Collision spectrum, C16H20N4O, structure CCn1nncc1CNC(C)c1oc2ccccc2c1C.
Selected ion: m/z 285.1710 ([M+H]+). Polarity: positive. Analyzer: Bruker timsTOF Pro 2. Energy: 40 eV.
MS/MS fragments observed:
- high [over 30%]: 70.041; 98.072; 159.081
- mid [5 to 30%]: 91.055; 131.050; 131.086; 144.058
- low [up to 5%]: 115.055; 116.062; 129.071; 141.070
